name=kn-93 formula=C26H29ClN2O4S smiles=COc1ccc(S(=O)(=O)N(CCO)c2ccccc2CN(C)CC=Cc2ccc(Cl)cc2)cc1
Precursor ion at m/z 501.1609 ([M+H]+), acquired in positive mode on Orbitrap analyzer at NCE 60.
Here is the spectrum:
106.0651:21[C7H8N+] 115.0542:508[C9H7+] 116.0620:628[C9H8+] 117.0573:49[C8H7N+] 118.0651:137[C8H8N+] 119.0730:20[C8H9N+] 120.0808:50[C8H10N+] 121.0522:31 125.0153:39[C7H6Cl+] 130.0652:30[C9H8N+] 132.0809:43[C9H10N+] 133.0649:60[C9H9O+] 143.0605:36 147.0919:56[C9H11N2+] 148.0758:80[C9H10NO+] 149.0837:39 151.0310:999[C9H8Cl+] 180.0579:112[C10H11ClN+] 210.0920:29
